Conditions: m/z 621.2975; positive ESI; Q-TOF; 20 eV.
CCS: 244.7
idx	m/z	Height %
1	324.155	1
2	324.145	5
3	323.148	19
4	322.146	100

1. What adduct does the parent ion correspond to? [2M+Na]+
2. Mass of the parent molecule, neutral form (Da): 299.1555
3. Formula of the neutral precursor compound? C15H25NO3S
4. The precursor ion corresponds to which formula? C30H50N2NaO6S2+
5. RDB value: 4
